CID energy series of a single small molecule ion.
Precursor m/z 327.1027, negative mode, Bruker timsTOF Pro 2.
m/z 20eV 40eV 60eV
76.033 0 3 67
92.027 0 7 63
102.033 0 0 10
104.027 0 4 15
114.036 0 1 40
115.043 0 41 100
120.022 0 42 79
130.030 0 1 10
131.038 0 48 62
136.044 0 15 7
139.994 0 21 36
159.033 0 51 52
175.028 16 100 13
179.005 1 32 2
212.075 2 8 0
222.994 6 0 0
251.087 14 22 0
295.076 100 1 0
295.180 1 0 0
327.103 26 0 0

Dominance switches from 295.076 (C13H15N2O4S-) to 115.043 (C8H5N-) across the collision energy range.
1. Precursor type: [M-H]-
2. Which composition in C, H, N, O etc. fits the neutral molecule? C14H20N2O5S
3. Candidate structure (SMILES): CCN(CC)S(=O)(=O)c1ccc(C(=O)NCC(=O)OC)cc1
4. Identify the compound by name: methyl 2-{[4-(diethylsulfamoyl)phenyl]formamido}acetate
